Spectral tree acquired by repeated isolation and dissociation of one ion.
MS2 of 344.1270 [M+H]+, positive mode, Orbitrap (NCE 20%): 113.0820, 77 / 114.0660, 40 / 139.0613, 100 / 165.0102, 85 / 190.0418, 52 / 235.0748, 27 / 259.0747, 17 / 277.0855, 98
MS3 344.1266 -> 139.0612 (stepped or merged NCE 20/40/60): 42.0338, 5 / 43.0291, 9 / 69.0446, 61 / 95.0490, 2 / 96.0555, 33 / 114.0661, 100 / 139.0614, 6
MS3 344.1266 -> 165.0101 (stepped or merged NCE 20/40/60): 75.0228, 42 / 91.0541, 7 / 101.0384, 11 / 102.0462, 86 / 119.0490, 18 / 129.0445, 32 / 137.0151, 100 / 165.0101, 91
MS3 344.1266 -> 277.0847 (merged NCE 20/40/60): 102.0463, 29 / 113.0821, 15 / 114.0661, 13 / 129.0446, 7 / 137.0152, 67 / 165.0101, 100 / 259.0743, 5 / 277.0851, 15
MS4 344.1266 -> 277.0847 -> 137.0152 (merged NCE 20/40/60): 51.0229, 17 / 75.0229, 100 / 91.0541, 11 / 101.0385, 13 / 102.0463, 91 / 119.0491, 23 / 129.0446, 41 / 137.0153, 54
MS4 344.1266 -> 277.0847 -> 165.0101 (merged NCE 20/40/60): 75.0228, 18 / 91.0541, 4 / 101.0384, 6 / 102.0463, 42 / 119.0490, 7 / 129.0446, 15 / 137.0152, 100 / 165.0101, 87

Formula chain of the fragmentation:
C17H19ClN5O+ -(C12H12ClN)-> C5H7N4O+
C17H19ClN5O+ -(C8H13N5)-> C9H6ClO+
C17H19ClN5O+ -(C4H5N)-> C13H14ClN4O+ -(C5H8N4O)-> C8H6Cl+
C17H19ClN5O+ -(C4H5N)-> C13H14ClN4O+ -(C4H8N4)-> C9H6ClO+
FORMULA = C17H18ClN5O
SMILES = Cn1cnc(CNC(=O)CC(c2ccc(Cl)cc2)n2cccc2)n1
